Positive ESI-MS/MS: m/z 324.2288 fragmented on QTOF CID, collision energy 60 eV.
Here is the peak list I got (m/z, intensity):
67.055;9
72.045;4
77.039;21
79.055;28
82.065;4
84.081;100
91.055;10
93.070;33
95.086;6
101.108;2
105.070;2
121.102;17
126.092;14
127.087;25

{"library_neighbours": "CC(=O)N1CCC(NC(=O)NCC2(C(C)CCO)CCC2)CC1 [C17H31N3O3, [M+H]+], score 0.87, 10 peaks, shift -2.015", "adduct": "[M+H]+", "formula": "C17H29N3O3", "fragments": "127.087 C6H11N2O+; 126.092 C7H12NO+; 121.102 C9H13+; 93.070 C7H9+; 91.055 C7H7+; 84.081 C5H10N+; 79.055 C6H7+; 67.055 C5H7+", "smiles": "CC(=O)N1CCC(NC(=O)NC2(CO)CC3CCC2CC3)CC1"}
